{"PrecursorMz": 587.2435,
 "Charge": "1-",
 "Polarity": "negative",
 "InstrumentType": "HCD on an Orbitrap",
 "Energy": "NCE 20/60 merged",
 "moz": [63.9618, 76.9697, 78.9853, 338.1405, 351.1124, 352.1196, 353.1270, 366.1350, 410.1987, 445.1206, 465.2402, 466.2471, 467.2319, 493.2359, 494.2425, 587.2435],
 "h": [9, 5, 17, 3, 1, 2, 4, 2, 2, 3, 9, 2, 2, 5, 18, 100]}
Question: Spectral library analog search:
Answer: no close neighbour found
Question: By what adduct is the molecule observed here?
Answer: [M-H]-
Question: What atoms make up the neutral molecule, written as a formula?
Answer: C28H37FN6O5S
Question: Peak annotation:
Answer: 493.2359 C26H30FN6O3-, 78.9853 CH3O2S-, 76.9697 CHO2S-, 63.9618 O2S-
Question: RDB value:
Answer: 13
Question: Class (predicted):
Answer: Pyrimidines and pyrimidine derivatives
Question: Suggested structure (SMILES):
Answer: COc1ncc(-c2nc(N3CCOCC3)nc3c(CN4CCC(C(C)(C)O)CC4)cc(F)cc23)cc1NS(C)(=O)=O
Question: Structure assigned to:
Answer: linperlisib
